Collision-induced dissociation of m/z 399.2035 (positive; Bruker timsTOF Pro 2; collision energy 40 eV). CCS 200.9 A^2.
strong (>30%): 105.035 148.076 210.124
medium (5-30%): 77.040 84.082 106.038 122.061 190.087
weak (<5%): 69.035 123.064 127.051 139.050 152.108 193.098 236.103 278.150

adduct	[M+H]+
neutral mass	398.1954
fragments	210.124 C10H16N3O2+, 148.076 C9H10NO+, 105.035 C7H5O+
diagnostic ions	105.035 = benzoyl, 84.082 = tetrahydropyridinium (piperidine type), 77.040 = phenyl
formula	C21H26N4O4
groups	amide; benzene ring; piperidine
smiles	Cc1cc(C(=O)NC2CCN(C(=O)CC(C)NC(=O)c3ccccc3)CC2)no1
name	5-methyl-N-{1-[3-(phenylformamido)butanoyl]piperidin-4-yl}-1,2-oxazole-3-carboxamide
